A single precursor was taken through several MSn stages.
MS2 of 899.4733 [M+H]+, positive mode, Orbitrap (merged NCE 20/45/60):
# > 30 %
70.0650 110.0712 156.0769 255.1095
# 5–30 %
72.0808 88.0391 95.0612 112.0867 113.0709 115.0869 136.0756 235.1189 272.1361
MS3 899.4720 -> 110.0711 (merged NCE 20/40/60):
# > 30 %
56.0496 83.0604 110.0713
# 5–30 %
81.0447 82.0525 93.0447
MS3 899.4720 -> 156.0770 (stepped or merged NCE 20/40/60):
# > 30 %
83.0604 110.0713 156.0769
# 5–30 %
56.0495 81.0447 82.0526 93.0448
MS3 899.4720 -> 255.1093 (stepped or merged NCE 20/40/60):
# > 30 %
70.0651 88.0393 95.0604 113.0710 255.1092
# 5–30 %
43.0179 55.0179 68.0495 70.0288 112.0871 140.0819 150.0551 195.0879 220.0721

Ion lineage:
C41H63N12O11+ -(C31H48N8O7)-> C10H15N4O4+
1. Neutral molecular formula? C41H62N12O11
2. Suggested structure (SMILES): C(NC(=O)C(CCCN=C(N)N)NC(=O)C(N)CC(=O)O)(C(=O)NC(Cc1ccc(O)cc1)C(=O)NC(C(=O)NC(Cc1cnc[nH]1)C(=O)N1CCCC1C(=O)O)C(C)CC)C(C)C
3. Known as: Angiotensin (1-7)
